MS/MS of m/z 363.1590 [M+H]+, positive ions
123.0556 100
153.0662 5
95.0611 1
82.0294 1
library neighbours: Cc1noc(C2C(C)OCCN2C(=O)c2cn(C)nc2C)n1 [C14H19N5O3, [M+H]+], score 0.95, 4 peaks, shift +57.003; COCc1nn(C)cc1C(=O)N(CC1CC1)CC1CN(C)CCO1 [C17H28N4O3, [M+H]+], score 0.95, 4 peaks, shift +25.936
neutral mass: 362.1510
candidate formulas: C18H23ClN4O2 (+2.1 ppm), C17H23N4O3P (+2.6 ppm), C17H24F2O6 (-6.5 ppm), C15H23FN2O7 (+7.7 ppm); 87 CHNOPSFCl formulas within 10 ppm
formula: C18H23ClN4O2
precursor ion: C18H24ClN4O2+
groups: amide; methoxy; aniline nitrogen; benzene ring; pyrazole; aryl chloride
smiles: COCc1nn(C)cc1C(=O)N1CCCN(c2ccccc2Cl)CC1
instrument: Bruker timsTOF Pro 2
collision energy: 60 eV
ccs: 180.8
